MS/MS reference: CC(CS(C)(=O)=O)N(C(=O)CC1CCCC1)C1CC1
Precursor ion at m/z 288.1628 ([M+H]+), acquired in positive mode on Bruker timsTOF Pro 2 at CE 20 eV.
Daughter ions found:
   mass/charge              I     annotation
============================================
       178.091           1.00     C7H16NO2S+
       111.081           0.09        C7H11O+
        83.086           0.10         C6H11+
